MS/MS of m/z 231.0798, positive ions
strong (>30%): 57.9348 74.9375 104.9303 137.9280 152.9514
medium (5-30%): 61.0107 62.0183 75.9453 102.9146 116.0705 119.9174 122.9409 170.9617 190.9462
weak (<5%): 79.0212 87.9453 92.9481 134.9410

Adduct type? [M+H-H2O]+
Molecular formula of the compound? C9H16N2O4S
Compound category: Organooxygen compounds / Carbohydrates and carbohydrate conjugates
Predicted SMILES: OCC1OC2SC(NCC)=NC2C(O)C1O
Instrument: Orbitrap ID-X, MSn scans merged into one pseudo-MS2
CE: merged NCE 15/20/40/60
